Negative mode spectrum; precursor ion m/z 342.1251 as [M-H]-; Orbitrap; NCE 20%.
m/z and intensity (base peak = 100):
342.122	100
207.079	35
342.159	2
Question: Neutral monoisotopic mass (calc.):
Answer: 343.1321
Question: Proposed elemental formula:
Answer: C21H17N3O2
Question: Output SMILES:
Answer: c1cc(NCc2ccc3c(c2)OCO3)cc(-c2nc3ccccc3[nH]2)c1
Question: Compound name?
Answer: 3-(1H-benzimidazol-2-yl)-N-(1,3-benzodioxol-5-ylmethyl)aniline
